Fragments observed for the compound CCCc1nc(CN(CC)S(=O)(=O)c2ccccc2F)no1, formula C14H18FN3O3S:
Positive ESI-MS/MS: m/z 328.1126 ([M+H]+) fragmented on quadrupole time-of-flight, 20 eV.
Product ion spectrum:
216.0495 <100>
158.9917 <31>
218.0463 <5>
258.0707 <2>
